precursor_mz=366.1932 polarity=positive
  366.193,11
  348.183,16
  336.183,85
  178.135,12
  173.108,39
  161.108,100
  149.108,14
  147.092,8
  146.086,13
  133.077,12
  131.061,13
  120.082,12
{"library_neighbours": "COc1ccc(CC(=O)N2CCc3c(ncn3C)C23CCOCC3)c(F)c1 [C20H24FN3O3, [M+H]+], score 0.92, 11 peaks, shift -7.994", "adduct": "[M+H]+", "candidate_formulas": "C20H23N5O2 (+2.0 ppm), C18H28N3O3P (-2.5 ppm), C12H27F4N5OS (-3.6 ppm), C25H23N3 (-9.0 ppm); 41 CHNOPSFCl formulas within 10 ppm", "formula": "C20H23N5O2", "fragments": "348.183 C20H22N5O+, 336.183 C19H22N5O+, 178.135 C10H16N3+, 173.108 C11H13N2+, 161.108 C10H13N2+, 149.108 C9H13N2+, 146.086 C9H10N2+, 131.061 C8H7N2+", "smiles": "Cn1cnc2c1CCN(C(=O)Cc1ccc3cn[nH]c3c1)C21CCOCC1", "instrument": "Bruker timsTOF Pro 2", "collision_energy": "40 eV", "ccs": "187.9"}
